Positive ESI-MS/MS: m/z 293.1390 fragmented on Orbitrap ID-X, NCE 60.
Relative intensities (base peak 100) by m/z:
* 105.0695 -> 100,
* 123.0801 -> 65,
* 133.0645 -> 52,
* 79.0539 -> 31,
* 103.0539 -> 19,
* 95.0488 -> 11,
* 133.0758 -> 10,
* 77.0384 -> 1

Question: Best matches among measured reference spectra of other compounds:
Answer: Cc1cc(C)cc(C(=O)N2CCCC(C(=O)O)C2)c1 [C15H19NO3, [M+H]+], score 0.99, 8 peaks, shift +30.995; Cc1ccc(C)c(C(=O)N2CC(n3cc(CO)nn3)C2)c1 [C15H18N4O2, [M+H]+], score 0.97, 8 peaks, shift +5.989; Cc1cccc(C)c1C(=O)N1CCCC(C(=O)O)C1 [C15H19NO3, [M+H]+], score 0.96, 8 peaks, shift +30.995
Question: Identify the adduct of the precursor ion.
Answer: [M+H]+
Question: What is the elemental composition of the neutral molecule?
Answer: C17H16N4O
Question: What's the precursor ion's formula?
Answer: C17H17N4O+
Question: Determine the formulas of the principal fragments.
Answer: 133.0645 C9H9O+; 105.0695 C8H9+; 103.0539 C8H7+; 79.0539 C6H7+
Question: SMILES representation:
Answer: Cc1cc(C)cc(C(=O)Nc2ccccc2-c2ncn[nH]2)c1
